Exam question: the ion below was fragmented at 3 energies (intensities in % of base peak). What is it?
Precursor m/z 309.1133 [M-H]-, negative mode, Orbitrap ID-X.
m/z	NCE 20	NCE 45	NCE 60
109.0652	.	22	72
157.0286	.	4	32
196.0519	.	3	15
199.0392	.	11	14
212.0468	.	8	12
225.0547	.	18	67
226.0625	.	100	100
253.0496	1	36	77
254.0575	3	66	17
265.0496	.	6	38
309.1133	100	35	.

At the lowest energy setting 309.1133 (C19H17O4-) is the base peak; at the highest, 226.0625 (C14H10O3-) is.
Question: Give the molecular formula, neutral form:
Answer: C19H18O4
Question: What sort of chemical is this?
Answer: 2-arylbenzofuran flavonoids
Question: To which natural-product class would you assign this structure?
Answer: Shikimates and Phenylpropanoids / Isoflavonoids / 2-arylbenzofurans
Question: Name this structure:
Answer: Moracin C
Question: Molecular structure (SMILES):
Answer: CC(C)=CCc1c(O)cc(-c2cc3ccc(O)cc3o2)cc1O
Question: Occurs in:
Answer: Morus alba, Morus cathayana, Morus wittiorum, Morus nigra, among others
